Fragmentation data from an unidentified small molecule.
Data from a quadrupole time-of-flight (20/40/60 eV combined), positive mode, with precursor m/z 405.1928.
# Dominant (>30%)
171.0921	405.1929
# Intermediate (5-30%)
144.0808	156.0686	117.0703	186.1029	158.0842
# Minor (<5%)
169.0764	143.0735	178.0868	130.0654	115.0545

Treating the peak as [M+H]+ leaves a neutral of 405.1928 - 1.0073 = 404.1855 Da.
Considering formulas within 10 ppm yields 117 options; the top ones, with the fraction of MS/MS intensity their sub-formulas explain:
C16H24N10OS 0.0 ppm, 98%
C20H25FN4O4 -1.1 ppm, 100%
C23H24N4O3 +1.7 ppm, 100%
C21H26F2N4S +2.2 ppm, 98%
Fragment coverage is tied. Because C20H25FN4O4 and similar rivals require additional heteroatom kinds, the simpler C23H24N4O3 is chosen (+1.7 ppm; RDBE 14).
Proposed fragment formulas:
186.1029 C11H12N3+, loss of C12H13NO3
171.0921 C11H11N2+, loss of C12H14N2O3
156.0686 C10H8N2+, loss of C13H17N2O3
144.0808 C10H10N+, loss of C13H15N3O3
117.0703 C9H9+, loss of C14H16N4O3
Observed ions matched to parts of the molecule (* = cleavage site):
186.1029 *NC(C)c1ccc(-n2ccnc2)cc1
171.0921 *C(C)c1ccc(-n2ccnc2)cc1
156.0686 *C(*)c1ccc(-n2ccnc2)cc1
In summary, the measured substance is C1(=O)CCCN1c1cccc(OCC(=O)NC(C)c2ccc(-n3ccnc3)cc2)c1, of composition C23H24N4O3.
FYI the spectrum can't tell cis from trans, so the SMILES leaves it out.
